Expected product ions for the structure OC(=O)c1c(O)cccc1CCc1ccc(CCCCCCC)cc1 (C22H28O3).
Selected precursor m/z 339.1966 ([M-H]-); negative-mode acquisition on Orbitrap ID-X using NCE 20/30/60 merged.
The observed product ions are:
+++ >30%: [106.0420 [C7H6O-] / 295.2054 [C21H27O-] / 339.1950 [C22H27O3-]]
++ 5-30%: [92.0263 [C6H4O-] / 121.0291 [C7H5O2-]]
